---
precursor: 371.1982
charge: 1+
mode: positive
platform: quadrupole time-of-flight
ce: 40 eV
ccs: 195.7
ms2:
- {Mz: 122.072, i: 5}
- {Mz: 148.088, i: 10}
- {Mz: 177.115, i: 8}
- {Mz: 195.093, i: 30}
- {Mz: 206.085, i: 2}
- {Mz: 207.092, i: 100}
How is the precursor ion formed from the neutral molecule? [M+H]+. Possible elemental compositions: C22H22N6 (+0.9 ppm), C14H32ClN4O3P (+2.3 ppm), C20H32Cl2N2 (-9.0 ppm); 63 CHNOPSFCl formulas within 10 ppm. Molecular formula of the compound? C22H22N6. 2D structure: c1ccc(-c2nc3ccccn3c2CN2CCN(c3ncccn3)CC2)cc1.
